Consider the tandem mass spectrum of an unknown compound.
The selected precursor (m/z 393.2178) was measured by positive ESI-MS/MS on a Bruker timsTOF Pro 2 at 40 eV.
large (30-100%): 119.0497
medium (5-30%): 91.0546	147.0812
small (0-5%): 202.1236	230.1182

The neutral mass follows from [M+H]+ as 393.2178 - 1.0073 = 392.2105 Da.
Neutral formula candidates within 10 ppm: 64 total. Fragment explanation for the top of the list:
C24H28N2O3 +1.4 ppm, 100%
C21H29FN2O4 -1.6 ppm, 100%
C19H29ClN6O +3.5 ppm, 100%
C18H29N6O2P +4.0 ppm, 100%
Result: C24H28N2O3 (+1.4 ppm, RDBE 12). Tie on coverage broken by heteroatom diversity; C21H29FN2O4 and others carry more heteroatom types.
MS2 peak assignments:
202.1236 C13H16NO+, loss of C11H13NO2
147.0812 C10H11O+, loss of C14H18N2O2
119.0497 C8H7O+, loss of C16H22N2O2
91.0546 C7H7+, loss of C17H22N2O3; benzyl/tropylium
Substructure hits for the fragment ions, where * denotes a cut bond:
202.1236 *C1CCCN(C(=O)c2ccc(C)cc2)C1
147.0812 *CCc1ccc2c(c1)CCO2
91.0546 *c1ccc(C)cc1
In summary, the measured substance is c12cc(CCNC(=O)C3CCCN(C(=O)c4ccc(C)cc4)C3)ccc1OCC2, of composition C24H28N2O3.
